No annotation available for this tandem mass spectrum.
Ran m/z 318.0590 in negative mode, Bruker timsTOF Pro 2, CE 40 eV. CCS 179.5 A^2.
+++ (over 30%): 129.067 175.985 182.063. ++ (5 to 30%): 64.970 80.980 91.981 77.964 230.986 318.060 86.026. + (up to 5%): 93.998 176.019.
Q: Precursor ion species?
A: [M-H]-
Q: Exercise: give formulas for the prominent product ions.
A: 175.985 C5H6NO2S2-; 129.067 C5H9N2O2-; 91.981 CH2NO2S-; 80.980 C4HS-; 64.970 HO2S-
Q: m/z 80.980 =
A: C4HS-
Q: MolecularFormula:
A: C11H17N3O4S2
Q: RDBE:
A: 5
Q: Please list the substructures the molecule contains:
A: sulfonamide, urea, morpholine, thiophene
Q: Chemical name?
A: N-{[5-(methylsulfamoyl)thiophen-2-yl]methyl}morpholine-4-carboxamide
Q: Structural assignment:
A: CNS(=O)(=O)c1ccc(CNC(=O)N2CCOCC2)s1
